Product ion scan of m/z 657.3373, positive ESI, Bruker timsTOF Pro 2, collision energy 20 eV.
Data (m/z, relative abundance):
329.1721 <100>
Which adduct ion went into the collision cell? [2M+H]+. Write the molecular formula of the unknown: C16H20N6O2. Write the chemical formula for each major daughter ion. 329.1721 C16H21N6O2+.
